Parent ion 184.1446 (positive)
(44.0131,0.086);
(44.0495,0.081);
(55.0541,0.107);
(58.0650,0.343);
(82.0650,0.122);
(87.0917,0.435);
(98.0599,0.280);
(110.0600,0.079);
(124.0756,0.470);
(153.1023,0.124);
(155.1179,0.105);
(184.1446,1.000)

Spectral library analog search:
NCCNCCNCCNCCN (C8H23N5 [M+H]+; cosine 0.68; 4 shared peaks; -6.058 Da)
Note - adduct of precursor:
[M+H]+
Molecular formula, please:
C9H17N3O
Main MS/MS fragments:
124.0756 C7H10NO+, 87.0917 C4H11N2+, 58.0650 C3H8N+
SMILES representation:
C1CC2(CCN1)C(=O)NCCN2C
MS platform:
Orbitrap ID-X, MSn scans merged into one pseudo-MS2
Collision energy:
merged NCE 20/30/40/60
